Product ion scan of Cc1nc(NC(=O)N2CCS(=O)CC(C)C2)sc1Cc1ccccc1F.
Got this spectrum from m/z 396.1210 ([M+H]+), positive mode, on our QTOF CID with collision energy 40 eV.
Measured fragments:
STRONG [>30%] | 249.0497 [C12H10FN2OS+]
MEDIUM [5-30%] | 101.0428 [C5H9S+], 130.0693 [C6H12NS+], 148.0797 [C6H14NOS+]
WEAK [<5%] | 109.0454 [C7H6F+]
